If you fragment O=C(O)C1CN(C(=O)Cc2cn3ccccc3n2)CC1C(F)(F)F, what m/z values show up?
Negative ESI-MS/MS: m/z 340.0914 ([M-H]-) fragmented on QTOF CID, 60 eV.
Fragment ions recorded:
x=236.0800 ab=6
x=182.0430 ab=6 id=C6H7F3NO2-
x=182.0403 ab=5
x=167.0629 ab=3
x=162.0382 ab=5
x=157.0392 ab=20 id=C9H5N2O-
x=156.0556 ab=100 id=C9H6N3-
x=142.0309 ab=3 id=C6H5FNO2-
x=122.0246 ab=4 id=C6H4NO2-
x=118.0459 ab=10 id=C5H6F2N-
x=114.0381 ab=12
x=114.0358 ab=21
x=109.0271 ab=10 id=C4H4F3-
x=69.0136 ab=7
Ion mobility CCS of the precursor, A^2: 170.2
